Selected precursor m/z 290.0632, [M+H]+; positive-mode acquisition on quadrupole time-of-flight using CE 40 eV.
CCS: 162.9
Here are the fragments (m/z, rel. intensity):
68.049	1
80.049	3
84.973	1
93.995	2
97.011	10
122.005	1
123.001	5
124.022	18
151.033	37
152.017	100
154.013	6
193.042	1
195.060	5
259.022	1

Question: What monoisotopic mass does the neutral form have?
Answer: 289.0555
Question: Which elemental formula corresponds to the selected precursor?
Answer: C10H16N3O3S2+
Question: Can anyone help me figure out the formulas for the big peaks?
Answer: 195.060 C9H11N2OS+; 152.017 C7H6NOS+; 151.033 C7H7N2S+; 124.022 C6H6NS+; 123.001 C5H3N2S+
Question: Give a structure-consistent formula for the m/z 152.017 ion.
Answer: C7H6NOS+
Question: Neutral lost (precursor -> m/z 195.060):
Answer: CH5NO2S
Question: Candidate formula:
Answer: C10H15N3O3S2
Question: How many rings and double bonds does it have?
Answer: 5
Question: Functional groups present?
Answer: amide; sulfonamide; thiazole
Question: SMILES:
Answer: c1(C(=O)NCCS(=O)(=O)NC)csc(C2CC2)n1
